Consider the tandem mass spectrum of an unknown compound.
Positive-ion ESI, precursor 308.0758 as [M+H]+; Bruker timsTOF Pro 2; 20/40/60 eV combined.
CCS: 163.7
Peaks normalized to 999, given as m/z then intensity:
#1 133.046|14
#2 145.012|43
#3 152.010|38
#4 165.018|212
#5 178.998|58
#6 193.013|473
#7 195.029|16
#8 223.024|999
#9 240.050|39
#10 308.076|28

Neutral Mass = 307.0678
Fragments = 223.024 C11H8FO2S+; 193.013 C10H6FOS+; 165.018 C9H6FS+
Formula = C15H14FNO3S
Groups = ester; amide; methoxy; benzene ring; thiophene; aryl fluoride
Smiles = COC(=O)c1sc2cccc(F)c2c1CNC(=O)C1CC1
Name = methyl 3-[(cyclopropylformamido)methyl]-4-fluoro-1-benzothiophene-2-carboxylate
